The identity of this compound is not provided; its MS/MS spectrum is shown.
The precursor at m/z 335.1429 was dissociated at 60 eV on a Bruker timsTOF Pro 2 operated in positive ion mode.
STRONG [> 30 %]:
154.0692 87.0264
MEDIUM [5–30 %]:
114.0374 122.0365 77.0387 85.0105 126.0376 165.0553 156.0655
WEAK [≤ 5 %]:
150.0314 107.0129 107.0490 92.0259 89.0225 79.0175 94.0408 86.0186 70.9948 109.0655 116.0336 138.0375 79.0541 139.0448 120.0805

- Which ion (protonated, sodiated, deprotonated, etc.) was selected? [M+H]+
- Chemical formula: C17H22N2O3S
- Candidate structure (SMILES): COc1ccc(OC)c(C(=O)NC(C)(C)c2nc(C)c(C)s2)c1
- State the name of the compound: N-[2-(4,5-dimethyl-1,3-thiazol-2-yl)propan-2-yl]-2,5-dimethoxybenzamide
